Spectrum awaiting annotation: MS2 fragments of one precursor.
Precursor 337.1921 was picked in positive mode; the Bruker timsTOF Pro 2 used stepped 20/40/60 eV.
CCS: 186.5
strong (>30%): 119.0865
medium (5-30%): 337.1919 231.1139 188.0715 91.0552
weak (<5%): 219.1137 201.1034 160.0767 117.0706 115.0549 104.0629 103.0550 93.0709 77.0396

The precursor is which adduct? [M+H]+
What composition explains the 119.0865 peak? C9H11+
Do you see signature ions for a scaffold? 91.0552 = benzyl/tropylium, 77.0396 = phenyl
State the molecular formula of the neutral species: C21H24N2O2
Structure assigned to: 3-cyclopropaneamido-N-[(2,6-dimethylphenyl)methyl]-N-methylbenzamide
Can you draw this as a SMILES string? Cc1cccc(C)c1CN(C)C(=O)c1cccc(NC(=O)C2CC2)c1
